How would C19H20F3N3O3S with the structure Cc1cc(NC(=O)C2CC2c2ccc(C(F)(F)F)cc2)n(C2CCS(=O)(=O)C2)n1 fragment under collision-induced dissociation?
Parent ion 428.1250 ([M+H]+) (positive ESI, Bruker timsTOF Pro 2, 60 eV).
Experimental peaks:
[98.0715,60];
[116.0624,21];
[119.0167,33];
[127.0546,93];
[144.0576,59];
[145.0454,20];
[164.0437,17];
[165.0520,92];
[185.0581,32];
[193.0471,100];
[195.0423,71];
[223.0485,20]
